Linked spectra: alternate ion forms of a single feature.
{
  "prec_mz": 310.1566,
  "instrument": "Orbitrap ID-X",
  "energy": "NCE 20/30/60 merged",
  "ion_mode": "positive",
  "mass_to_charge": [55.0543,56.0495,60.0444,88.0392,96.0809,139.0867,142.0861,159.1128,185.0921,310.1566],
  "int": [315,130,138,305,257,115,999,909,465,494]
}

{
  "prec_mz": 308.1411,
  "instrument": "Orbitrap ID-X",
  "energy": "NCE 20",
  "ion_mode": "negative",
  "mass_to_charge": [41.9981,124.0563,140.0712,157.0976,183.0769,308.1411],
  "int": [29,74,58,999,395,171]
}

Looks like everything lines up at 309.1493 from 310.1566 as [M+H]+; 309.1484 from 308.1411 as [M-H]- neutral.
What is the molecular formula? C15H20FN3O3
Fragmentation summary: from the [M+H]+ precursor, 185.0921 C8H13N2O3+; 159.1128 C7H15N2O2+; 142.0861 C7H12NO2+; 88.0392 C3H6NO2+; 55.0543 C4H7+
Which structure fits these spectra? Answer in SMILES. Cc1cc(F)cc(NC(=O)NC2CCN(CC(=O)O)CC2)c1
